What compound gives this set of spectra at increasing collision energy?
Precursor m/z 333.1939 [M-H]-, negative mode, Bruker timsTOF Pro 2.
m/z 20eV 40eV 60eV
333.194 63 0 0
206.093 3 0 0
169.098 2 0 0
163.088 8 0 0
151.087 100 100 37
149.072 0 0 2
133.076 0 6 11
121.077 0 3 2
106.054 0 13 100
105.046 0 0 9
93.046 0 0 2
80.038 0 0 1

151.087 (C8H11N2O-) is most intense at low collision energy but is overtaken by 106.054 (C6H6N2-) at high collision energy.
- Which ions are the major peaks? 151.087 C8H11N2O-; 133.076 C8H9N2-; 106.054 C6H6N2-
- Which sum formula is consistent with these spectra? C17H26N4O3
- 2D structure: O=C(NCC1CCCOC1c1cn[nH]c1)N1CCC2CCC(O)C21
